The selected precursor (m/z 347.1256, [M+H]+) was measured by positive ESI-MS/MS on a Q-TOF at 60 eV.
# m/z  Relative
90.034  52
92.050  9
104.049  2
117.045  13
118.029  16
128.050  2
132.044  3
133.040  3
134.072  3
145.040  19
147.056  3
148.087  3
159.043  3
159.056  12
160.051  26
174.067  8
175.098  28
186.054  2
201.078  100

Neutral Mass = 346.1178
Precursor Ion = C18H15N6O2+
Fragments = 201.078 C10H9N4O+, 175.098 C9H11N4+, 160.051 C8H6N3O+, 145.040 C8H5N2O+, 90.034 C6H4N+
Formula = C18H14N6O2
Rdbe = 15
Groups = amide, benzene ring
Smiles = Cn1cnnc1-c1cccc(NC(=O)c2n[nH]c(=O)c3ccccc23)c1
